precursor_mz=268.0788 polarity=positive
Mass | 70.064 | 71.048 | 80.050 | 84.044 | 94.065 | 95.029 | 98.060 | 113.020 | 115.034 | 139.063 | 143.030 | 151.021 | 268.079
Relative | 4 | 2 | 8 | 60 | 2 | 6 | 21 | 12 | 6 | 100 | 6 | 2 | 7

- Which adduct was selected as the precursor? [M+H-H2O]+
- Formula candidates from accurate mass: C13H13F2NO4 (+2.9 ppm), C11H18F3NS2 (-4.2 ppm), C13H17Cl2N3 (+7.5 ppm); 33 CHNOPSFCl formulas within 10 ppm
- What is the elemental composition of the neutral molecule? C13H13F2NO4
- State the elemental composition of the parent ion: C13H12F2NO3+
- Can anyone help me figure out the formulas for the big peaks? 139.063 C7H9NO2+, 98.060 C5H8NO+, 84.044 C4H6NO+
- Double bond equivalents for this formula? 7
- Name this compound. (1s,3s)-3-[2-(2,4-difluorophenoxy)acetamido]cyclobutane-1-carboxylic acid
- Any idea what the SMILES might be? O=C(COc1ccc(F)cc1F)NC1CC(C(=O)O)C1
- MS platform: Bruker timsTOF Pro 2
- Energy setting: 20/40/60 eV combined
- Collision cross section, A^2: 156.1
